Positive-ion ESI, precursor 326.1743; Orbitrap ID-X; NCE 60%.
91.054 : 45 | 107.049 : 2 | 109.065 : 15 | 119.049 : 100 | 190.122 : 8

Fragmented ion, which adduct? [M+H]+. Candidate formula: C20H23NO3. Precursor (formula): C20H24NO3+. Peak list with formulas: 190.122 C12H16NO+, 119.049 C8H7O+, 109.065 C7H9O+, 91.054 C7H7+. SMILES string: c1ccc(C(=O)OCC(CC)NC(=O)c2ccccc2C)c(C)c1.
